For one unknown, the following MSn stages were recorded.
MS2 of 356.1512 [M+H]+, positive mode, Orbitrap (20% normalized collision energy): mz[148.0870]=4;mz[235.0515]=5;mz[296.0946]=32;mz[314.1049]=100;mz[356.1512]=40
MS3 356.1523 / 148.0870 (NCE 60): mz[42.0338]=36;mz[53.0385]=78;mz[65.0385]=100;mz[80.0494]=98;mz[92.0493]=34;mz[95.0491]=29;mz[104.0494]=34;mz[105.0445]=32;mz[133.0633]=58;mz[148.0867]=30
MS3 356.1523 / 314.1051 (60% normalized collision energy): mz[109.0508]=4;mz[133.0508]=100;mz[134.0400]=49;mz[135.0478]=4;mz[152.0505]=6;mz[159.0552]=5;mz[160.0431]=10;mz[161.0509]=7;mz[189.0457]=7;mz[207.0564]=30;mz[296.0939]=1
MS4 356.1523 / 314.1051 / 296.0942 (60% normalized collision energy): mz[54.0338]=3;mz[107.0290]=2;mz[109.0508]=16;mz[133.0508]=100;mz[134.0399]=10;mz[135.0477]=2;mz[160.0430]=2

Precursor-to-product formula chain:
C18H19FN5O2+, minus C10H9FN2O2 gives C8H10N3+
C18H19FN5O2+, minus C3H6 gives C15H13FN5O2+, minus H2O gives C15H11FN5O+
FORMULA: C18H18FN5O2
SMILES: CC(C)N(C(=O)c1nn(-c2ccc(F)cc2)ccc1=O)c1cnn(C)c1
